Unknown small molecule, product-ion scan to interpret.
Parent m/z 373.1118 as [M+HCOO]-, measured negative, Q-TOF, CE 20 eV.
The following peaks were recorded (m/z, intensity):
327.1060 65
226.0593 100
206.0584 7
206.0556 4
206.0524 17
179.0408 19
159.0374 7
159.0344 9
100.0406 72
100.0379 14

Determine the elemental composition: C14H15F3N4O2. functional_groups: alcohol, urea, benzene ring, pyrazole, trifluoromethyl. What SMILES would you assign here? CC(CO)NC(=O)Nc1cnn(-c2ccccc2)c1C(F)(F)F.
